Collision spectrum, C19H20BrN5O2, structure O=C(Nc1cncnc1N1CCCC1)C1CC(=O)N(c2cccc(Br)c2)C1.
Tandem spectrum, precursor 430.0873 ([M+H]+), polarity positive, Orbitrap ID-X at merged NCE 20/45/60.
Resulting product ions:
- 70.0651 <8>
- 72.0807 <6>
- 123.0666 <7>
- 145.0029 <31>
- 148.0506 <13>
- 165.1136 <35>
- 166.0724 <16>
- 183.9758 <32>
- 191.0928 <15>
- 205.0722 <9>
- 219.1242 <97>
- 247.1190 <100>
- 259.1190 <18>
- 430.0866 <49>
